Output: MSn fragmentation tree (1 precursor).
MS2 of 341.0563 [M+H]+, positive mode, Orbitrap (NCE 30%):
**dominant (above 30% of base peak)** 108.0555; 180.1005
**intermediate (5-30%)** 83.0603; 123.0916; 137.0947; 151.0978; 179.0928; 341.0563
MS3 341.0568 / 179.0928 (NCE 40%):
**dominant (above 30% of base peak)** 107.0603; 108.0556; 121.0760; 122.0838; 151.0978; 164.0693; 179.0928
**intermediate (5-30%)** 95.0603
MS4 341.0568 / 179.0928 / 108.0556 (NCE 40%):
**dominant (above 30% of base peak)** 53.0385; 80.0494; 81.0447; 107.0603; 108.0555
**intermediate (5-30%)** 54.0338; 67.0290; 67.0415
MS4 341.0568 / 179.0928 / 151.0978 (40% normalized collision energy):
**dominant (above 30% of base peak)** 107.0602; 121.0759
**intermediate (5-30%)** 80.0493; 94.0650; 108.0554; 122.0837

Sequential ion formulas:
C14H15Cl2N4O2+, minus C6H4Cl2O gives C8H11N4O+, minus C3H5NO gives C5H6N3+
C14H15Cl2N4O2+, minus C6H4Cl2O gives C8H11N4O+, minus CO gives C7H11N4+
Which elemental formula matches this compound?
C14H14Cl2N4O2
Write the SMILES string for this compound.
CC(Oc1cc(Cl)ccc1Cl)C(=O)NN=Cc1ccnn1C
